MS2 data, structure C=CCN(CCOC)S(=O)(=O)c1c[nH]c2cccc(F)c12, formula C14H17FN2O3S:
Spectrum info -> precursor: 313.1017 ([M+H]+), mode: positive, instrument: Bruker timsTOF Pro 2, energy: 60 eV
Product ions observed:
{150.0352, 100}; {134.0403, 35}; {107.0295, 32}; {95.0296, 21}; {122.0400, 19}; {123.0240, 18}; {148.0561, 12}; {174.0719, 10}; {75.0230, 8}; {102.0342, 6}; {84.0810, 5}; {163.0669, 5}; {130.0293, 4}; {172.0571, 3}; {146.0527, 3}; {109.0450, 3}; {146.0411, 3}; {127.0548, 2}; {147.0480, 2}; {154.0652, 2}
